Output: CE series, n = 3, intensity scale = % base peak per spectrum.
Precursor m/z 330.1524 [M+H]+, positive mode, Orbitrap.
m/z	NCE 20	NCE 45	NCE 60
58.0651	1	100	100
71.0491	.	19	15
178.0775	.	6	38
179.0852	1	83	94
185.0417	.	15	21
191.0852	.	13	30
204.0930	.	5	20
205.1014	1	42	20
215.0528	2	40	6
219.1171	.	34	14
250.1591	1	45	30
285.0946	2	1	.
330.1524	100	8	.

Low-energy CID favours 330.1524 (C19H24NO2S+), whereas high-energy CID favours 58.0651 (C3H8N+).
{"fragments": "250.1591 C18H20N+; 219.1171 C17H15+; 215.0528 C13H11OS+; 205.1014 C16H13+; 204.0930 C16H12+; 191.0852 C15H11+; 185.0417 C12H9S+; 179.0852 C14H11+", "formula": "C19H23NO2S", "smiles": "c1cccc2c1CS(=O)(=O)C(CCCN(C)C)c1ccccc1-2", "name": "3-(6,6-dioxido-5,7-dihydrodibenzo[c,e]thiepin-5-yl)-N,N-dimethyl-1-propanamine"}
